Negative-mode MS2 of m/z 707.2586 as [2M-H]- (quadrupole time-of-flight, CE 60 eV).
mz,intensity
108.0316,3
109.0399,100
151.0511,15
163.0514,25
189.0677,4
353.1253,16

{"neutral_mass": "354.1328", "precursor_ion": "C36H35N8O8-", "fragments": "353.1253 C18H17N4O4-, 189.0677 C10H9N2O2-, 163.0514 C8H7N2O2-, 151.0511 C7H7N2O2-, 109.0399 C5H5N2O-", "formula": "C18H18N4O4", "rdbe": "12", "groups": "amide, methoxy, benzene ring, pyridine", "smiles": "COc1ccc(-c2noc(CCCC(=O)Nc3ccncc3O)n2)cc1"}
